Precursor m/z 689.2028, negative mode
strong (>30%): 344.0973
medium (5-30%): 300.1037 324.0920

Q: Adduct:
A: [2M-H]-
Q: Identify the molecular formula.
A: C15H20FNO5S
Q: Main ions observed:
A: 344.0973 C15H19FNO5S-
Q: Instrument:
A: Bruker timsTOF Pro 2
Q: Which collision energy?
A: 20 eV
Q: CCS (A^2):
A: 244.8
